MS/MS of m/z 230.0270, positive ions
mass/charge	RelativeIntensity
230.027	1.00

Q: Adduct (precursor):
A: [M+H]+
Q: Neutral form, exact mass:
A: 229.0197
Q: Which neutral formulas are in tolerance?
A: C12H7NO2S (-0.1 ppm), C6H6F3NO5 (-0.4 ppm), C7H10F3NS2 (-4.2 ppm); 7 CHNOPSFCl formulas within 5 ppm
Q: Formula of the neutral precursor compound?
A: C12H7NO2S
Q: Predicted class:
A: Organoheterocyclic compounds > Quinolines and derivatives
Q: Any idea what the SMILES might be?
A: O=C(O)c1cc2cc3ccccc3nc2s1
Q: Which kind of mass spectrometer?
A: Orbitrap ID-X
Q: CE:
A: 20% (normalized)
